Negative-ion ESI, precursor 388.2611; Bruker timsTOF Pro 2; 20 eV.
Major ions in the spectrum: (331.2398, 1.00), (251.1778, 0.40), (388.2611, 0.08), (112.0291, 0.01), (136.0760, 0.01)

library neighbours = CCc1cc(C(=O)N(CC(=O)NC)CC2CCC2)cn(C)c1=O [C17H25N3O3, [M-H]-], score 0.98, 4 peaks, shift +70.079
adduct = [M-H]-
formula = C22H35N3O3
groups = amide, pyridine
smiles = CCc1cc(C(=O)N(CC(=O)NC)CC2CCC(C(C)C)CC2)cn(C)c1=O
